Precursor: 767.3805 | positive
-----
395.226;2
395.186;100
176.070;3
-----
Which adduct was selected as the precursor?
[2M+Na]+
What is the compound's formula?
C20H25FN4O2
Fragment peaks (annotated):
395.186 C20H25FN4NaO2+
Instrument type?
Bruker timsTOF Pro 2
Energy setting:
20/40/60 eV combined
CCS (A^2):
288.1
